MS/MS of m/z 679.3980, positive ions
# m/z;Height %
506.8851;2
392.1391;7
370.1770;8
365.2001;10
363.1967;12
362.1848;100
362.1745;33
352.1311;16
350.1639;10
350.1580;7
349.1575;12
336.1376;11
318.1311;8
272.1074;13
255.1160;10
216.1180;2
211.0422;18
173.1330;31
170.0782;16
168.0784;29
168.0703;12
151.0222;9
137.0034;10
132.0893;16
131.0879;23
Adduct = [2M+H]+
Neutral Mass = 339.1947
Formula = C20H25N3O2
Fragments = 173.1330 C13H17+; 168.0784 C7H10N3O2+; 131.0879 C10H11+
Smiles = Cc1n[nH]c(=O)c(C(=O)NC2CCCc3ccc(C(C)C)cc32)c1C
Instrument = Bruker timsTOF Pro 2
Collision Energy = 40 eV
Ccs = 253.7
